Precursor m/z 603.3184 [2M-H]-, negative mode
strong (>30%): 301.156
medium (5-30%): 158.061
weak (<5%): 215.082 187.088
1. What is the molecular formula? C17H22N2O3
2. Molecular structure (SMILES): Cc1c(C(=O)NCC(C)(O)C(C)C)c2ccccc2[nH]c1=O
3. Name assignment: N-(2-hydroxy-2,3-dimethylbutyl)-3-methyl-2-oxo-1,2-dihydroquinoline-4-carboxamide
4. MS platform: Bruker timsTOF Pro 2
5. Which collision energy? stepped 20/40/60 eV
6. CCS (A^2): 249.9
